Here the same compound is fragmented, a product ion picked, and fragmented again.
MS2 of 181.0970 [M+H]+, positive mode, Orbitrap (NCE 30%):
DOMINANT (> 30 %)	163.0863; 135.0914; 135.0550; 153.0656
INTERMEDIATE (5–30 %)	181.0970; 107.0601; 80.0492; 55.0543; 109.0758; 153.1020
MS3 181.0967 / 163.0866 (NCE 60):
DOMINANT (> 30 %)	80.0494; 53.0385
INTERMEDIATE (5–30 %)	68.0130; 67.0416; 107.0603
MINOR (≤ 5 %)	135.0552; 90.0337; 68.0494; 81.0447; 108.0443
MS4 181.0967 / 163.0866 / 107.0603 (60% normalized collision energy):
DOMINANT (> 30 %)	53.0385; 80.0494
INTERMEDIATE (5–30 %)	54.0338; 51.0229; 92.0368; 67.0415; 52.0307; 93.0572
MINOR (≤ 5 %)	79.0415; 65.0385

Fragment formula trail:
C9H13N2O2+, minus H2O gives C9H11N2O+, minus C3H4O gives C6H7N2+
Which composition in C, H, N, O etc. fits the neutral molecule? C9H12N2O2. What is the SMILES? CCn1cc(C(=O)O)c(C2CC2)n1. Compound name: 3-cyclopropyl-1-ethyl-1H-pyrazole-4-carboxylic acid.
